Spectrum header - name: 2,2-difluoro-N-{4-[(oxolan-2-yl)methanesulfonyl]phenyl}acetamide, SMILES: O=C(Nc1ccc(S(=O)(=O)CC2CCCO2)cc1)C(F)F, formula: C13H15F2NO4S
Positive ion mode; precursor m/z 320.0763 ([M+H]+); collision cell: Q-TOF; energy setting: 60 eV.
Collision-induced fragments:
# strong, 30-100%
95.029, 96.025 [C2H4F2NO+], 102.034 [C7H4N+], 108.045, 122.040 [C7H5FN+], 140.018, 141.001 [C6H5O2S+], 150.036, 218.009 [C8H6F2NO2S+]
# medium, 5-30%
65.038 [C5H5+], 67.054 [C5H7+], 75.023 [C6H3+], 85.012, 91.041, 92.049 [C6H6N+], 93.034, 113.005 [C5H5OS+], 119.037, 120.044 [C7H6NO+], 123.024
